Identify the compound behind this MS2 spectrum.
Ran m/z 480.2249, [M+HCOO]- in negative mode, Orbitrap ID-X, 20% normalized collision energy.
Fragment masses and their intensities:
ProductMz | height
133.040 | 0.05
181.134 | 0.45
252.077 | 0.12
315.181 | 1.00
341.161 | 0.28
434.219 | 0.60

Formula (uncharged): C24H29N5O3
Annotation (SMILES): O=C(Nc1ccccc1)Nc1ccc(NC(=O)N2CCCC(C(=O)NCC3CC3)C2)cc1
Can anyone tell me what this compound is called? N3-(CYCLOPROPYLMETHYL)-N1-{4-[(PHENYLCARBAMOYL)AMINO]PHENYL}PIPERIDINE-1,3-DICARBOXAMIDE
